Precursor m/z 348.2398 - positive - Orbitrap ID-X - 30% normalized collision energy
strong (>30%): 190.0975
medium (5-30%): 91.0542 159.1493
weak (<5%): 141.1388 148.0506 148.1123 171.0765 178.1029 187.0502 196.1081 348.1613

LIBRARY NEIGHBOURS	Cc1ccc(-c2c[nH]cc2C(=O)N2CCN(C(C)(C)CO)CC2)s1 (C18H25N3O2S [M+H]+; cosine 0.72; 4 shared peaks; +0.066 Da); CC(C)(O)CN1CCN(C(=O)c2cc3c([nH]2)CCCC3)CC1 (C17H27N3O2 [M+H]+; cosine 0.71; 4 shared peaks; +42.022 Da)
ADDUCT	[M+H]+
FORMULA	C18H29N5O2
FRAGMENTS	190.0975 C10H12N3O+, 159.1493 C8H19N2O+, 141.1388 C8H17N2+
RDBE	7
SMILES	CC(C)(O)CN1CCN(C(=O)Nc2cccnc2N2CCCC2)CC1
